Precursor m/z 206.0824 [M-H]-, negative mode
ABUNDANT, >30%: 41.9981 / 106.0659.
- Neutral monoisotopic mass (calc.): 207.0895
- Provide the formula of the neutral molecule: C11H13NO3
- What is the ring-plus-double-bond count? 6
- Candidate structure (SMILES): Cc1cc(C)cc(C(=O)NCC(=O)O)c1
- Identify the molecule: 3,5-dimethylbenzoic acid glycine
- Instrument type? Orbitrap ID-X
- Energy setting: NCE 60
